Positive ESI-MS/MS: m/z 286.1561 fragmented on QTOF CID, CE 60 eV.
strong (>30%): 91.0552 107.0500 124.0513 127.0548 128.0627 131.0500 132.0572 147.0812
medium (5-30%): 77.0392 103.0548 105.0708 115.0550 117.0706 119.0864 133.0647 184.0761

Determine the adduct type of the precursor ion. [M+H]+
Formulas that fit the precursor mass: C16H19N3O2 (+3.8 ppm), C10H21F2N3O4 (-4.2 ppm), C13H23ClF3N (+6.0 ppm), C12H25ClFNO3 (-6.6 ppm), C9H16FN9O (+9.3 ppm); 21 CHNOPSFCl formulas within 10 ppm
Empirical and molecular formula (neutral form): C16H19N3O2
Moieties: phenol, benzene ring, pyrimidine
Annotated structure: N1(c2cc(OCC)ncn2)CCc2ccc(O)cc2CC1
